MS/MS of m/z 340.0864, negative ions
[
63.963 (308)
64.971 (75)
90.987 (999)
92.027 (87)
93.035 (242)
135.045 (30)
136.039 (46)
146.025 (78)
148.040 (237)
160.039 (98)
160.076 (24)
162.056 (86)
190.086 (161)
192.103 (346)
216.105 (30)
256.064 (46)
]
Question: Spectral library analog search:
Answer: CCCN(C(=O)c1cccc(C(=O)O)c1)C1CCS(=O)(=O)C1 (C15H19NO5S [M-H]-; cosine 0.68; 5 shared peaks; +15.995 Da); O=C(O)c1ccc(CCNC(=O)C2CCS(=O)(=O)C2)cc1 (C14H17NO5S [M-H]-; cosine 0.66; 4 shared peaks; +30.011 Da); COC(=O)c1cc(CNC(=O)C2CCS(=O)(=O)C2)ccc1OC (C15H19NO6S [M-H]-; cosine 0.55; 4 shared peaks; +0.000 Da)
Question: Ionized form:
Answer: [M-H]-
Question: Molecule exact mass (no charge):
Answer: 341.0933
Question: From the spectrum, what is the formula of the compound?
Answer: C15H19NO6S
Question: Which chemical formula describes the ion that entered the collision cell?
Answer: C15H18NO6S-
Question: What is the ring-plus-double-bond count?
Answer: 7
Question: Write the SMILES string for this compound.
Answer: CC1CN(C(=O)c2cccc(OCC(=O)O)c2)CCS(=O)(=O)C1
Question: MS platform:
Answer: Bruker timsTOF Pro 2
Question: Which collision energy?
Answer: 60 eV
Question: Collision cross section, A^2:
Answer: 172.7
